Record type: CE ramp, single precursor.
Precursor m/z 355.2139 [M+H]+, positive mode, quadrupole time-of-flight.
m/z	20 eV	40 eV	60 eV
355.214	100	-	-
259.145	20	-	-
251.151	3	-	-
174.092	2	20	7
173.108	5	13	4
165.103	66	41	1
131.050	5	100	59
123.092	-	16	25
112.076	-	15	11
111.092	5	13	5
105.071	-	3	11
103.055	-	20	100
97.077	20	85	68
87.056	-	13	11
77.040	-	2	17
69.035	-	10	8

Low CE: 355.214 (C20H27N4O2+) most intense. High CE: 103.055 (C8H7+) most intense.
Which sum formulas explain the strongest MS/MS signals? 259.145 C15H19N2O2+, 174.092 C11H12NO+, 173.108 C11H13N2+, 165.103 C9H13N2O+, 131.050 C9H7O+, 123.092 C7H11N2+, 112.076 C6H10NO+, 111.092 C6H11N2+
Elemental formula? C20H26N4O2
Compound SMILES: Cc1cc(C)n(C(C)CC(=O)N2CCNC(=O)CC2c2ccccc2)n1
